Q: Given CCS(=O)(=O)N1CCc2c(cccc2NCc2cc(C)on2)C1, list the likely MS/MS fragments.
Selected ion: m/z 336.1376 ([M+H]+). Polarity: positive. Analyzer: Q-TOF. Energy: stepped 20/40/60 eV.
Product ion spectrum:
132.0797:74[C9H10N+] 144.0737:55 145.0767:51[C9H9N2+] 159.0923:89[C10H11N2+] 182.0958:49 243.1370:54 253.1012:47[C12H17N2O2S+] 336.1383:100[C16H22N3O3S+]
